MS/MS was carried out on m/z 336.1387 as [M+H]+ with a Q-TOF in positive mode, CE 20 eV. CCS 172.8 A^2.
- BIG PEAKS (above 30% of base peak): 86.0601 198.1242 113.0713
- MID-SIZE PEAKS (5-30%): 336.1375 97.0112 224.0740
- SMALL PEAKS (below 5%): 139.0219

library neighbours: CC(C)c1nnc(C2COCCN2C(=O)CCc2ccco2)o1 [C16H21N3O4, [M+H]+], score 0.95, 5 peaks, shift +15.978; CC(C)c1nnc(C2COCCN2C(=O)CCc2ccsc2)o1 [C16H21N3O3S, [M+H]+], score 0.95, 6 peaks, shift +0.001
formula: C16H21N3O3S
precursor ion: C16H22N3O3S+
fragments: 224.0740 C11H14NO2S+, 198.1242 C9H16N3O2+, 113.0713 C5H9N2O+, 97.0112 C5H5S+, 86.0601 C4H8NO+
smiles: CC(C)c1nnc(C2COCCN2C(=O)CCc2cccs2)o1
